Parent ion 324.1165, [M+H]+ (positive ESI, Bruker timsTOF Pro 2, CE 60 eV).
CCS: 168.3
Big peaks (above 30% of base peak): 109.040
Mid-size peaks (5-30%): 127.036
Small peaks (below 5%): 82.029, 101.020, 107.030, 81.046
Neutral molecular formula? C15H15F2N3O3
Assign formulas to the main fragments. 127.036 C7H5F2+
What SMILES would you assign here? Cn1cc(C(=O)N(CCC(=O)O)Cc2cccc(F)c2F)cn1
